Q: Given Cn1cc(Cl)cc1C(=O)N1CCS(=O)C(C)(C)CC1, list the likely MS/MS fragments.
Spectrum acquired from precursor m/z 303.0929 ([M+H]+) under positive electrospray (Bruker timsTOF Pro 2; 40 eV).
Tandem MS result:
> 30 %: 142.0057 [C6H5ClNO+] | 5–30 %: 88.0222 [C3H6NS+]	114.0109 [C5H5ClN+] | ≤ 5 %: 78.0343 [C5H4N+]	87.0000
CCS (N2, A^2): 164.6
